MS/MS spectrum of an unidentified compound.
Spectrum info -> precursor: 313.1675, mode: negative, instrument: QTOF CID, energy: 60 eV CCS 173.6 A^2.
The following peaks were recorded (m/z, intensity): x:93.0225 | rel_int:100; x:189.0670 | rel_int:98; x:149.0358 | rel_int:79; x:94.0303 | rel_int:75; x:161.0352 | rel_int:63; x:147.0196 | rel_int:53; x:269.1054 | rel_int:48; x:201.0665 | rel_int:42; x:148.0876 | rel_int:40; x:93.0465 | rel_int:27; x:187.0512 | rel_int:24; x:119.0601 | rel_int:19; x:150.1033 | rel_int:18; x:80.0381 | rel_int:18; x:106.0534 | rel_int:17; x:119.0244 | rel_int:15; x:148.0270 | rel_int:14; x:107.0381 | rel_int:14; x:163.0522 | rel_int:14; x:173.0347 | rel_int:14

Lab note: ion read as [M-H]-, so M = 313.1675 + 1.0073 = 314.1748 Da.
Formula: C17H22N4O2, +1.6 ppm, RDBE 9 (one of 28 candidates at 10 ppm).
Key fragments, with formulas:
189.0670 C10H9N2O2-, loss of C7H12N2
161.0352 C8H5N2O2-, loss of C9H16N2
149.0358 C7H5N2O2-, loss of C10H16N2
147.0196 C7H3N2O2-, loss of C10H18N2
94.0303 C5H4NO-, loss of C12H17N3O
Bond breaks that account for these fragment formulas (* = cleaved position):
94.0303 *Oc1cncc(*)c1
Candidate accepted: CC(C)Oc1cncc(C(=O)N2CCCC(c3ncc[nH]3)C2)c1, C17H22N4O2.
